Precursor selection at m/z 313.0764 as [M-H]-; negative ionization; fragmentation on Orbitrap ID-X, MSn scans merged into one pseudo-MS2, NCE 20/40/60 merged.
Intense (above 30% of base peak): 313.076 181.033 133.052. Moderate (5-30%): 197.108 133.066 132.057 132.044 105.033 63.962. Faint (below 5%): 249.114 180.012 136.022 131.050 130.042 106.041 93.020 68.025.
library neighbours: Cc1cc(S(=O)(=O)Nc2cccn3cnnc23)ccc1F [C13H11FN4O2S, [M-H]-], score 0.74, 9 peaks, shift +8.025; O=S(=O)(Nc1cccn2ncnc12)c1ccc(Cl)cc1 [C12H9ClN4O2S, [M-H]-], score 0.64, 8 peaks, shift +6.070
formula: C15H14N4O2S
fragments: 181.033 C9H9O2S-, 180.012 C8H6NO2S-, 133.052 C6H5N4-, 132.044 C6H4N4-, 63.962 O2S-
smiles: O=S(=O)(Nc1cccn2cnnc12)c1ccc2c(c1)CCC2
name: N-{[1,2,4]TRIAZOLO[4,3-A]PYRIDIN-8-YL}-2,3-DIHYDRO-1H-INDENE-5-SULFONAMIDE
